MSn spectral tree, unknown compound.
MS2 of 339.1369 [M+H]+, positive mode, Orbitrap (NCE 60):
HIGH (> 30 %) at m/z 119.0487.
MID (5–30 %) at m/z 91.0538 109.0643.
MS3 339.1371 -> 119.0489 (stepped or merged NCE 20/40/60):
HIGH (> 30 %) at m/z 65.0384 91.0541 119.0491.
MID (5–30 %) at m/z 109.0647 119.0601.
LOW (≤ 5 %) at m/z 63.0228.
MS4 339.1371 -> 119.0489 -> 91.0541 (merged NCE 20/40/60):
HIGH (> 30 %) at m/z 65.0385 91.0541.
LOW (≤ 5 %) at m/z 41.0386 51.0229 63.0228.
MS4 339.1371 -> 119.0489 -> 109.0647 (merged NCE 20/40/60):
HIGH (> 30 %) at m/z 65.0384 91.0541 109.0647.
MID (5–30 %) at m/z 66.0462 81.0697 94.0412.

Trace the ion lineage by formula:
C16H23N2O4S+ -(C8H16N2O3S)-> C8H7O+ -(CO)-> C7H7+
1. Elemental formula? C16H22N2O4S
2. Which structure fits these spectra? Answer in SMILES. CSCCC(NC(=O)CCNC(=O)c1ccc(C)cc1)C(=O)O
